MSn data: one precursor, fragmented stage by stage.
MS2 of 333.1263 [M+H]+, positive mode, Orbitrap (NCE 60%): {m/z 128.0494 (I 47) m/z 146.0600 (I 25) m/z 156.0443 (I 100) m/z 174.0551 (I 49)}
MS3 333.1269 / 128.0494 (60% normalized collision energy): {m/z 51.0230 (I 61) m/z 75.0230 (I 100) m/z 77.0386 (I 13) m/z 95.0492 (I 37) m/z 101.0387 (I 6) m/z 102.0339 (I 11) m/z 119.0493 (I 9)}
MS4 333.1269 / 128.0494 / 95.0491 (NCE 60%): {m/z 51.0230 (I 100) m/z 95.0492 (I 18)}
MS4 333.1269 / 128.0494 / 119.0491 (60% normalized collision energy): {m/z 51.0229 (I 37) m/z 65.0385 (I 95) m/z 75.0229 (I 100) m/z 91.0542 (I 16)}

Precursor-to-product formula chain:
C17H21N2O3S+, minus C8H15NO3S gives C9H6N+
formula	C17H20N2O3S
smiles	CS(=O)(=O)C1CCCN(C(=O)c2cccc3cccnc23)CC1
